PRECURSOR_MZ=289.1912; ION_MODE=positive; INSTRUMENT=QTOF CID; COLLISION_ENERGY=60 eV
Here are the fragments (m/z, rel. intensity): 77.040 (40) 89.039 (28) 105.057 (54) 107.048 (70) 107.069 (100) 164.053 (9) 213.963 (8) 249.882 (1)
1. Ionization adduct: [M+H]+
2. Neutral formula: C17H24N2O2
3. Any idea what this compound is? N-[3-({8-oxa-2-azaspiro[4.5]decan-2-yl}methyl)phenyl]acetamide
4. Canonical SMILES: CC(=O)Nc1cccc(CN2CCC3(CCOCC3)C2)c1
